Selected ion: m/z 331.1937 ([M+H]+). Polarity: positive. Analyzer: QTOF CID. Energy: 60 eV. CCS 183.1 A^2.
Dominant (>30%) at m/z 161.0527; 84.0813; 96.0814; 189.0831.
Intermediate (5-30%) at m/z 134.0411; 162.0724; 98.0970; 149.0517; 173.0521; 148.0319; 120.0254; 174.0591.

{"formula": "C18H23FN4O", "fragments": "189.0831 C11H10FN2+, 162.0724 C10H9FN+, 161.0527 C9H6FN2+, 149.0517 C8H6FN2+, 134.0411 C8H5FN+, 98.0970 C6H12N+, 96.0814 C6H10N+, 84.0813 C5H10N+", "smiles": "N#Cc1cc(F)ccc1NC1CCN(CC(=O)N2CCCC2)CC1", "name": "5-fluoro-2-({1-[2-oxo-2-(pyrrolidin-1-yl)ethyl]piperidin-4-yl}amino)benzonitrile"}
